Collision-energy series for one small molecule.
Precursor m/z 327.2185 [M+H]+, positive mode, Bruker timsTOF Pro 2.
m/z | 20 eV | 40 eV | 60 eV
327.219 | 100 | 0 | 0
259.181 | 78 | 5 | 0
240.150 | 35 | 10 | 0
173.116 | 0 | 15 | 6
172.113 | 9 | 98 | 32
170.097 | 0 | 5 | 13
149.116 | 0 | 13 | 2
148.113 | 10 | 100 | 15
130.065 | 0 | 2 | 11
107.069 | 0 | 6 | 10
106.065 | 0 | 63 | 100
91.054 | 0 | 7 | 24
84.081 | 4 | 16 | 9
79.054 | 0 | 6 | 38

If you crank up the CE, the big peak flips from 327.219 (C19H27N4O+) to 106.065 (C7H8N+).
{"fragments": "259.181 C16H23N2O+; 240.150 C15H18N3+; 172.113 C12H14N+; 170.097 C12H12N+; 148.113 C10H14N+; 130.065 C9H8N+; 106.065 C7H8N+; 91.054 C7H7+", "formula": "C19H26N4O", "smiles": "CC(C)NC(=O)C(c1ccccc1)N1CCCC1Cn1cccn1"}
